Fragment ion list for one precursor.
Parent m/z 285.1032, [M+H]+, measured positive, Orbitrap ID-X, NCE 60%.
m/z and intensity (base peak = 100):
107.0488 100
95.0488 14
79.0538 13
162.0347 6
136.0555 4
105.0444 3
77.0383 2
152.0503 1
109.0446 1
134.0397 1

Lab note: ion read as [M+H]+, so M = 285.1032 - 1.0073 = 284.0959 Da.
Of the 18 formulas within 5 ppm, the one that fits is C16H13FN2O2 (-0.6 ppm, RDBE 11).
Annotated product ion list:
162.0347 C9H5FNO+, loss of C7H9NO
136.0555 C8H7FN+, loss of C8H7NO2
107.0488 C7H7O+, loss of C9H7FN2O
95.0488 C6H7O+, loss of C10H7FN2O
79.0538 C6H7+, loss of C10H7FN2O2
Observed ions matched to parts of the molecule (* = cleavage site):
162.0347 *C(=O)c1cc2cc(F)ccc2[nH]1
136.0555 *c1cc2cc(F)ccc2[nH]1
107.0488 *Cc1cccc(O)c1
95.0488 *c1cccc(O)c1
Compound: O=C(NCc1cccc(O)c1)c1cc2cc(F)ccc2[nH]1; Formula: C16H13FN2O2
